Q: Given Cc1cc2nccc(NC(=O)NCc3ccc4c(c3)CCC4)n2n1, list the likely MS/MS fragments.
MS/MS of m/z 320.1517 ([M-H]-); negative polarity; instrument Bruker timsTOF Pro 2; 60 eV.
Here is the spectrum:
m_z <- c(78.034, 92.025, 96.057, 104.038, 106.041, 120.057, 147.068)
intensity <- c(2, 5, 79, 11, 23, 3, 100)
